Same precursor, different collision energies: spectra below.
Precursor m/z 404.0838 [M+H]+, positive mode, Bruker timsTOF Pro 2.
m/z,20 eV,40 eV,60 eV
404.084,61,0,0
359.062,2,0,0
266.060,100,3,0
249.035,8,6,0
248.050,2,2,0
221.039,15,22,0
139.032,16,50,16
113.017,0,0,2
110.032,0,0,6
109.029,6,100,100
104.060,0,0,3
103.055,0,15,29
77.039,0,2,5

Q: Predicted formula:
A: C19H18ClN3O3S
Q: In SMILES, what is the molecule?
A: Cc1occc1C(=O)Nc1nc(CC(=O)NC(C)c2cccc(Cl)c2)cs1
